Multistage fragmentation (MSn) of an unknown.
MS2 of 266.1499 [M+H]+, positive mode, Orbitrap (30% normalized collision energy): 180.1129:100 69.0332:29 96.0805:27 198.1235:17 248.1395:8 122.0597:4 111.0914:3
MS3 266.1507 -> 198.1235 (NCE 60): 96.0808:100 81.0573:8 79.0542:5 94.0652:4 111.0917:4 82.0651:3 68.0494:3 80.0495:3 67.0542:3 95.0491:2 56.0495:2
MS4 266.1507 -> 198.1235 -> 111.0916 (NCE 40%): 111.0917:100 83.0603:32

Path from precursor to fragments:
C13H20N3O3+ -(C4H4O)-> C9H16N3O2+ -(C3H5NO2)-> C6H11N2+
FORMULA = C13H19N3O3
SMILES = Cc1noc(CC2(O)CCCN(C(=O)C3CC3)C2)n1
